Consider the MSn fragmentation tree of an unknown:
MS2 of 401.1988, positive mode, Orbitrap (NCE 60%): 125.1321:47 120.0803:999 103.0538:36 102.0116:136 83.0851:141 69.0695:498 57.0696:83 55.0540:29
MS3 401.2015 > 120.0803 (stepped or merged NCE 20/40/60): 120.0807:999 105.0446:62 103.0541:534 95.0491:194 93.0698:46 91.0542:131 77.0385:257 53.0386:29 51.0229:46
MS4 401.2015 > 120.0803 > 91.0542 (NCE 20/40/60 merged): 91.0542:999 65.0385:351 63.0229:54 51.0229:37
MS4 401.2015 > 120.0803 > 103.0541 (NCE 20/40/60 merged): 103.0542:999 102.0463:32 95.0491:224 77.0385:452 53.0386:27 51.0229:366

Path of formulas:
C21H29N4O2S+ -(C13H19N3O2S)-> C8H10N+ -(CH3N)-> C7H7+
C21H29N4O2S+ -(C13H19N3O2S)-> C8H10N+ -(H3N)-> C8H7+
1. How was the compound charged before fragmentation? [M+H]+
2. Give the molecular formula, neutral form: C21H28N4O2S
3. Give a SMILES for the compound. C(=O)(NC(Cc1ccccc1)C(=O)Nc1nncs1)C1CCC(C(C)C)CC1
